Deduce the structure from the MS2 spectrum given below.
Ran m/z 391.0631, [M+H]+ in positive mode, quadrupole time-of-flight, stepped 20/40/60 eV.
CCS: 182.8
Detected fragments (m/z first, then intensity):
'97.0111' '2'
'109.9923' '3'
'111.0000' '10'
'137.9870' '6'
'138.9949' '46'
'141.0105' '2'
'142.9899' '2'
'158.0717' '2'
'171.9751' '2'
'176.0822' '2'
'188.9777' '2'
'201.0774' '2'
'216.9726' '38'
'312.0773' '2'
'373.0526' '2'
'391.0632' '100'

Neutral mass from [M+H]+: 391.0631 - 1.0073 = 390.0558 Da.
Even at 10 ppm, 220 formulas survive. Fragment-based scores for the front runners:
C12H12F2N6O5S +0.1 ppm, 100%
C16H12F5N2O2P +0.4 ppm, 100%
C14H18N2O7S2 +0.7 ppm, 100%
C17H15ClN4O3S +1.2 ppm, 100%
Tied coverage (C17H15ClN4O3S / C14H18N2O7S2). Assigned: C17H15ClN4O3S | +1.2 ppm | RDBE 12
What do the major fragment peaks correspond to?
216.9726 C8H6ClO3S+, loss of C9H10N4
138.9949 C7H4ClO+, loss of C10H12N4O2S
111.0000 C6H4Cl+, loss of C11H12N4O3S
Fragment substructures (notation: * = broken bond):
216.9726 *C(=O)c1ccc(Cl)c(S(C)(=O)=O)c1
138.9949 *C(=O)c1ccc(Cl)c(*)c1
111.0000 *c1ccc(Cl)c(*)c1
Answer: C17H15ClN4O3S, c1cc(NC(=O)c2ccc(Cl)c(S(C)(=O)=O)c2)cc(-c2ncn(C)n2)c1
